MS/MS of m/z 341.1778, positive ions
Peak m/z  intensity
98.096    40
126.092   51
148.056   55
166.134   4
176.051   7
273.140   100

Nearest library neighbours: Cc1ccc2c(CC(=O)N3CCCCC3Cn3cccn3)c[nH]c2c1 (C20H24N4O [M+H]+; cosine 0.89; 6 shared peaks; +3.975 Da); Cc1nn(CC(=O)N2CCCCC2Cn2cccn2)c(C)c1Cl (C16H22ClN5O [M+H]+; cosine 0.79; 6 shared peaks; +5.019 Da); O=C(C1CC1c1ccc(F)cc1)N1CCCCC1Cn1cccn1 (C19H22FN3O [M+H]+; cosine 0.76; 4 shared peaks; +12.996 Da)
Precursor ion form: [M+H]+
Molecule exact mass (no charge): 340.1699
Chemical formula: C19H21FN4O
Main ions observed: 273.140 C16H18FN2O+; 176.051 C10H7FNO+; 148.056 C9H7FN+; 126.092 C7H12NO+; 98.096 C6H12N+
Total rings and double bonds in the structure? 11
Candidate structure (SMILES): O=C(Cc1c[nH]c2cc(F)ccc12)N1CCCCC1Cn1cccn1
MS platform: Bruker timsTOF Pro 2
Which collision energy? 40 eV
Collision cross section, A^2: 177.0
